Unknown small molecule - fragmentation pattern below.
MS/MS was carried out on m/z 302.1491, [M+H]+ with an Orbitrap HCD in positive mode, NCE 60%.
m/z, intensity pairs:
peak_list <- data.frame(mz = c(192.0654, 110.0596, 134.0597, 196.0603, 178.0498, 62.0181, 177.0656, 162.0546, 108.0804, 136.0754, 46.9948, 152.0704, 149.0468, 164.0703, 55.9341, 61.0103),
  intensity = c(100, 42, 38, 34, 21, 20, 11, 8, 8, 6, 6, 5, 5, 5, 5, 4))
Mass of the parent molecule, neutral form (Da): 301.1426
Formula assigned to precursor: C16H20N3O3+
Identify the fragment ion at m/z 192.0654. C10H10NO3+
How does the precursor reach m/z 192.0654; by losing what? C6H10N2
What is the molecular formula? C16H19N3O3
What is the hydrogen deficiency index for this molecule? 9
Does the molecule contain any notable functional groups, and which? amide, methoxy, pyridine
2D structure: COc1cc(=O)n2c(c1C(=O)NCCn1cccc1)CCC2
